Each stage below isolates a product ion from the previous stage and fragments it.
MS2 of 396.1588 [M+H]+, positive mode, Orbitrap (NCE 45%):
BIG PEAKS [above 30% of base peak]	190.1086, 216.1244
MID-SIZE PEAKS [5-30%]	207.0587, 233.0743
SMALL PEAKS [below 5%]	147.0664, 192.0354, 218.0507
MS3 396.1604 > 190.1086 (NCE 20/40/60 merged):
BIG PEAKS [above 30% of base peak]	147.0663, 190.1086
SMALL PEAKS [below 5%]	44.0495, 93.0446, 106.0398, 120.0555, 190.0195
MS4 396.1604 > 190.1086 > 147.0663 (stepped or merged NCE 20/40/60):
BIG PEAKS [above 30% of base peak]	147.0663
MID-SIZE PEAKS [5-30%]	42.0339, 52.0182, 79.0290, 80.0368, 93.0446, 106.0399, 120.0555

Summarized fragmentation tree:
C19H22N7OS+ -(C10H10N2OS)-> C9H12N5+ -(C2H5N)-> C7H7N4+
formula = C19H21N7OS
name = 2-(4-{1,6-dimethyl-1H-pyrazolo[3,4-d]pyrimidin-4-yl}piperazin-1-yl)-4-methoxy-1,3-benzothiazole
smiles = COc1cccc2sc(N3CCN(c4nc(C)nc5c4cnn5C)CC3)nc12
